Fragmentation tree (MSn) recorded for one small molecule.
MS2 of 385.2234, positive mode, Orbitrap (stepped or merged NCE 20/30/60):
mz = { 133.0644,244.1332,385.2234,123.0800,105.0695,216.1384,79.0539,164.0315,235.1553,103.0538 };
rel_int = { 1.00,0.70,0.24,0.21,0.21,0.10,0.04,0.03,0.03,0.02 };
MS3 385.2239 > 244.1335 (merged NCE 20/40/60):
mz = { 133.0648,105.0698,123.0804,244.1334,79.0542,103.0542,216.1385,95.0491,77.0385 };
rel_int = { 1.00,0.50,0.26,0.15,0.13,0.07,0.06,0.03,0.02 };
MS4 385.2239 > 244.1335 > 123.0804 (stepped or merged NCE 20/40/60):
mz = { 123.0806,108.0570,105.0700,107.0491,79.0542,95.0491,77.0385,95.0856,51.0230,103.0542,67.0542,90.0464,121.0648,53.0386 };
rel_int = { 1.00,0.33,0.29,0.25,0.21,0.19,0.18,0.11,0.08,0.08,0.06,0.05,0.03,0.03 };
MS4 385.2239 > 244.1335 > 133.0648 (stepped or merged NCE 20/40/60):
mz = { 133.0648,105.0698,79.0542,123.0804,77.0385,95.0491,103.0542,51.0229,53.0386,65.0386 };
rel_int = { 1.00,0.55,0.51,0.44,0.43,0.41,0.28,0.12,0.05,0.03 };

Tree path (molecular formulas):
C21H29N4O3+ -(C6H11N3O)-> C15H18NO2+ -(C6H9NO)-> C9H9O+
1. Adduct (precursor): [M+H]+
2. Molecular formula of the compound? C21H28N4O3
3. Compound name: 1-(3,5-dimethylbenzoyl)-N-[1-(2-methoxyethyl)-1H-pyrazol-3-yl]piperidine-3-carboxamide
4. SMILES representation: COCCn1ccc(NC(=O)C2CCCN(C(=O)c3cc(C)cc(C)c3)C2)n1
